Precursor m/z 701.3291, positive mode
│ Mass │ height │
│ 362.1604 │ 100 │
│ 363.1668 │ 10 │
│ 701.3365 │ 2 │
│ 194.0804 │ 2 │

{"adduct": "[2M+Na]+", "formula": "C18H21N5O2", "instrument": "Bruker timsTOF Pro 2", "collision_energy": "stepped 20/40/60 eV", "ccs": "232.9"}
